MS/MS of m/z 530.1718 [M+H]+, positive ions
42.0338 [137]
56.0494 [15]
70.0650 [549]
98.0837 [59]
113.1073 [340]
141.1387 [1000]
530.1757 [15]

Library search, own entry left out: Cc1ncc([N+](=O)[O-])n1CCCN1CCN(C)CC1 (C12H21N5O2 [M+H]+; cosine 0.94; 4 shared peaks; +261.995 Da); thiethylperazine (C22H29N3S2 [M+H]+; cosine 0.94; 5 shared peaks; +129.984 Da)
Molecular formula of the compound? C26H29Cl2N5O3
Which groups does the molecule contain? methoxy, tertiary amine, aniline nitrogen, nitrile, benzene ring, pyridine, piperazine
Structure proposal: COc1cc(Nc2c(C#N)cnc3cc(OCCCN4CCN(C)CC4)c(OC)cc23)c(Cl)cc1Cl
Title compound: Bosutinib
Instrument: Orbitrap ID-X, MSn scans merged into one pseudo-MS2
CE: merged NCE 20/30/40/60
